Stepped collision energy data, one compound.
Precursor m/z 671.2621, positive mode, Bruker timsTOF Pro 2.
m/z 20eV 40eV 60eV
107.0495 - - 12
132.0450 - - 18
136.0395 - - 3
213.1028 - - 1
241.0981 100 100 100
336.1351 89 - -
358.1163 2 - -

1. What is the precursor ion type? [2M+H]+
2. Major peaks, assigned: 336.1351 C19H18N3O3+; 241.0981 C14H13N2O2+; 132.0450 C8H6NO+
3. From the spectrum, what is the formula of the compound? C19H17N3O3
4. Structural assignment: O=C(Nc1ccc(Cn2ccccc2=O)cc1)c1cc(C2CC2)on1
